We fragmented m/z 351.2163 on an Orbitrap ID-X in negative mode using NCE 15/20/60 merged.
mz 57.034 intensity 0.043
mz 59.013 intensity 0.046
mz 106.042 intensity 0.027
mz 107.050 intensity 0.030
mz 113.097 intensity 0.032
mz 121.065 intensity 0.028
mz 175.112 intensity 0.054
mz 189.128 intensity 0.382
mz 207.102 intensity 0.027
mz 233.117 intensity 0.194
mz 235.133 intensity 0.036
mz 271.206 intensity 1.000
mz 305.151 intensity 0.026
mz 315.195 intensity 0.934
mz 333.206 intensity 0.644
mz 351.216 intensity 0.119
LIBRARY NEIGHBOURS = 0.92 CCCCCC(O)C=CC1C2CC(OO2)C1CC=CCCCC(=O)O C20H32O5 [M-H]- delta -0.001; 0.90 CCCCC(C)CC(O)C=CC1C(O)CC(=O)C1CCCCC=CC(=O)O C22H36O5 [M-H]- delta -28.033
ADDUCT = [M-H]-
FORMULA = C20H32O5
FRAGMENTS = 333.206 C20H29O4-, 315.195 C20H27O3-, 271.206 C19H27O-
NEUTRAL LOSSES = H2O (water) to 333.206; H4O2 (two waters) to 315.195
DIAGNOSTIC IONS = 59.013 = acetate or sugar cross-ring ion
CLASS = Eicosanoids
SMILES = CCCCCC(O)C=CC1C(O)CC(=O)C1CC=CCCCC(=O)O
NAME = Prostaglandin E2
REPORTED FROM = Larix sibirica, Populus candicans, Populus balsamifera and 7 more
